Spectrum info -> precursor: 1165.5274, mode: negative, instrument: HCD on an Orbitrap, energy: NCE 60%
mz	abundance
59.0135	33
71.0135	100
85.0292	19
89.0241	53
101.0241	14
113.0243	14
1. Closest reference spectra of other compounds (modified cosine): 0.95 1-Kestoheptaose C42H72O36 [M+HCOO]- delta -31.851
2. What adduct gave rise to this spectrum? [M+HCOO]-
3. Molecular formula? C53H84O25
4. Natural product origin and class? Terpenoids > Triterpenoids > Oleanane triterpenoids
5. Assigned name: Saponarioside G
6. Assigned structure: CC1(C)CCC2(C(=O)OC3OC(COC4OC(CO)C(O)C(O)C4O)C(O)C(OC4OC(CO)C(O)C(O)C4O)C3O)C(O)CC3(C)C(=CCC4C5(C)CCC(OC6OCC(O)C(O)C6O)C(C)(C(=O)O)C5CCC43C)C2C1
7. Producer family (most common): Caryophyllaceae
